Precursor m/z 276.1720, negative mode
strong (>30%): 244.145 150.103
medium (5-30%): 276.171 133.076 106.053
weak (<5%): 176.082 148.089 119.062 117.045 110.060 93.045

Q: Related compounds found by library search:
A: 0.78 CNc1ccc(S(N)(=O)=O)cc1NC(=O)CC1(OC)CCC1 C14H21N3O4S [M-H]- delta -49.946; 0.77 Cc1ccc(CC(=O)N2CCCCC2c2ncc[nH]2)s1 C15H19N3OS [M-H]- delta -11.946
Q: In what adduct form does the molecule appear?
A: [M-H]-
Q: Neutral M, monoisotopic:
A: 277.1790
Q: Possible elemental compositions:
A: C15H23N3O2 (+0.9 ppm), C8H23N9S (-1.6 ppm), C13H28NO3P (-5.1 ppm), C14H28ClNO2 (-5.7 ppm); 8 CHNOPSFCl formulas within 10 ppm
Q: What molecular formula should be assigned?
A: C15H23N3O2
Q: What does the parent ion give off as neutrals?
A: CH4O (methanol) to 244.145
Q: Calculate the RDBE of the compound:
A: 6
Q: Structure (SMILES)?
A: C1CCCC(c2ncc[nH]2)N1C(=O)CC1(OC)CCC1
Q: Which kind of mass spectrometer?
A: Bruker timsTOF Pro 2
Q: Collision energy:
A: stepped 20/40/60 eV
Q: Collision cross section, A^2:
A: 176.0
